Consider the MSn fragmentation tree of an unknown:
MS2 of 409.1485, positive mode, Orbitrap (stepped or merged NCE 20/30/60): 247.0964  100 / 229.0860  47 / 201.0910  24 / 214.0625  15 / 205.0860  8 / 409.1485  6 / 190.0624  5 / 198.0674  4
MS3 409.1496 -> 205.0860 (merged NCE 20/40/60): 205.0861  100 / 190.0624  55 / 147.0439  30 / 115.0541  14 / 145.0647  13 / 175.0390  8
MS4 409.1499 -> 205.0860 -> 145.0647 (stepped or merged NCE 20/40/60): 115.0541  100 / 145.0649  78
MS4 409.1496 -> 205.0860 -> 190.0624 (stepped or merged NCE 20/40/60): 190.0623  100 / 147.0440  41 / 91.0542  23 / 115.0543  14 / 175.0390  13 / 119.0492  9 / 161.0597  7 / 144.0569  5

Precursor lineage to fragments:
C20H25O9+ -(C8H12O6)-> C12H13O3+ -(C2H4O2)-> C10H9O+
C20H25O9+ -(C8H12O6)-> C12H13O3+ -(CH3)-> C11H10O3+
1. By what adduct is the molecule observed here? [M+H]+
2. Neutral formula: C20H24O9
3. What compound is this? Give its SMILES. COc1cc(OC2OC(CO)C(O)C(O)C2O)cc2cc(C)c(C(C)=O)c(O)c12
4. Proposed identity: Tinnevellin glucoside
